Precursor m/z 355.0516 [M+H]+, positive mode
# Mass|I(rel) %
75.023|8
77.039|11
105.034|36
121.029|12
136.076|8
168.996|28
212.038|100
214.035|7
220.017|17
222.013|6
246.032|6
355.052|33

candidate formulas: C15H15ClN2O4S (+0.6 ppm), C21H10N2O2S (-5.6 ppm), C10H15N2O10P (-6.0 ppm); 153 CHNOPSFCl formulas within 10 ppm
formula: C15H15ClN2O4S
fragments: 212.038 C9H10NO3S+, 168.996 C7H5O3S+, 105.034 C7H5O+
diagnostic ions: 105.034 = benzoyl, 77.039 = phenyl
smiles: CCNS(=O)(=O)c1cccc(C(=O)Nc2cccc(Cl)c2O)c1
instrument: Bruker timsTOF Pro 2
collision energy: 20/40/60 eV combined
ccs: 184.0
